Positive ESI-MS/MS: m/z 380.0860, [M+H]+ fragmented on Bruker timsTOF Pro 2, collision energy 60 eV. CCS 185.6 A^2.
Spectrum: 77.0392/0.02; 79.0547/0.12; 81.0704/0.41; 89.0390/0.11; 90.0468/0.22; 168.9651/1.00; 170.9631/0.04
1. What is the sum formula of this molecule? C18H22BrNO3
2. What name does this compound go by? 4-{[(3-bromophenyl)methyl](cyclopropyl)carbamoyl}cyclohexane-1-carboxylic acid
3. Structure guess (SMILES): O=C(O)C1CCC(C(=O)N(Cc2cccc(Br)c2)C2CC2)CC1
